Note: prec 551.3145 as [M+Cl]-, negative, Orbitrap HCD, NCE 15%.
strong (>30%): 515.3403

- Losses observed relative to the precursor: ClH (hydrogen chloride) to 515.3403
- Predicted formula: C31H48O6
- SMILES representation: CC(=O)OC1CC2(C)C(CC(O)C3C4(C)CCC(O)C(C)C4CCC32C)C1=C(CCC=C(C)C)C(=O)O
- Which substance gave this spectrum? fusidic acid
